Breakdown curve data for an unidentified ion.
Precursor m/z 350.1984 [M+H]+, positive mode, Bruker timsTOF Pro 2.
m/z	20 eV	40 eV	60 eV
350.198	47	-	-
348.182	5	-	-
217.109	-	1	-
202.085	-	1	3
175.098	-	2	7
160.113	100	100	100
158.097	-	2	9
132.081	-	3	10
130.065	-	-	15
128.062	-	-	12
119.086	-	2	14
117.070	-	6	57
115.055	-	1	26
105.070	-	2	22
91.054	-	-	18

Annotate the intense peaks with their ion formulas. 160.113 C11H14N+, 132.081 C9H10N+, 130.065 C9H8N+, 128.062 C10H8+, 119.086 C9H11+, 117.070 C9H9+, 115.055 C9H7+, 105.070 C8H9+
Based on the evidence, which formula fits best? C20H23N5O
Resolved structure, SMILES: Cc1nn(C)c2ncc(NC(=O)C(C)N3CCc4ccccc4C3)cc12
